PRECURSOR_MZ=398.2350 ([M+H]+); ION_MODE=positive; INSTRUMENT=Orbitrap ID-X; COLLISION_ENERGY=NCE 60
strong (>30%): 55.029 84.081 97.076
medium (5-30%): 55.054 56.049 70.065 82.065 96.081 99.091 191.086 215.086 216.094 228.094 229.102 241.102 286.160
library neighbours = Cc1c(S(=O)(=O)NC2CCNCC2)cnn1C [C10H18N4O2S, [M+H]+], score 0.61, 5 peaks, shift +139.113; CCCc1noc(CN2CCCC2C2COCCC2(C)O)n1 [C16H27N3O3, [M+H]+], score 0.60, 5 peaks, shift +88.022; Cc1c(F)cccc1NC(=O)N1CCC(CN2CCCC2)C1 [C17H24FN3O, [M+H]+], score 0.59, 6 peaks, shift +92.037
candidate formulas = C16H36ClN5O2S (-0.3 ppm), C25H27N5 (+2.7 ppm), C18H37Cl2N3O2 (+3.6 ppm), C17H37ClN3O3P (+4.1 ppm), C21H33ClFN3O (-4.8 ppm); 23 CHNOPSFCl formulas within 5 ppm
formula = C25H27N5
class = Benzenoids > Dibenzocycloheptenes
smiles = C1=Cc2ccccc2C(=C2CCN(CCCCc3nn[nH]n3)CC2)c2ccccc21
name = AT-56
